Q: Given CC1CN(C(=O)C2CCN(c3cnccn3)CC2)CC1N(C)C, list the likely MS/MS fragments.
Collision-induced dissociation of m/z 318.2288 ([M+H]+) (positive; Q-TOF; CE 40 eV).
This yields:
79.030	0.03
84.081	0.05
86.085	0.02
87.092	0.05
96.056	0.04
108.056	1.00
134.072	0.27
146.072	0.04
160.088	0.07
162.103	0.81
172.088	0.15
190.098	0.80
276.182	0.03
CCS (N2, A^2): 180.2
